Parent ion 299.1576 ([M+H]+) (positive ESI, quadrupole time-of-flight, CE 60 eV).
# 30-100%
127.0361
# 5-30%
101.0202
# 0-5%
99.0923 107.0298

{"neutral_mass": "298.1493", "candidate_formulas": "C15H20F2N2O2 (+3.5 ppm), C9H22N4O7 (+4.9 ppm), C9H23ClN6O3 (-5.7 ppm), C18H19FN2O (+7.3 ppm), C10H23FN4O3S (+9.5 ppm); 26 CHNOPSFCl formulas within 10 ppm", "formula": "C15H20F2N2O2", "groups": "carboxylic acid, tertiary amine, benzene ring, piperazine, aryl fluoride", "smiles": "CCC(c1ccc(F)cc1F)N1CCN(CC(=O)O)CC1", "name": "2-{4-[1-(2,4-difluorophenyl)propyl]piperazin-1-yl}acetic acid"}
